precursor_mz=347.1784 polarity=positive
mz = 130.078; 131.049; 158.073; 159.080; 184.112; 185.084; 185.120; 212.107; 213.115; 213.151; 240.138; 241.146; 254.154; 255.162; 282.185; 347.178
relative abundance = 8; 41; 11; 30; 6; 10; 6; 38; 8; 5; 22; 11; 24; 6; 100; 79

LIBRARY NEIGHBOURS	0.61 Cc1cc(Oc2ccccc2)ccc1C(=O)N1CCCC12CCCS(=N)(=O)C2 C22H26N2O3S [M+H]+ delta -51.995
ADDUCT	[M+H]+
NEUTRAL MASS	346.1715
FORMULA	C19H26N2O2S
SMILES	N=S1(=O)CCCC2(CCCN2C(=O)c2cccc(C3CCC3)c2)C1
INSTRUMENT	Orbitrap ID-X
COLLISION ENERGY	NCE 20/30/60 merged
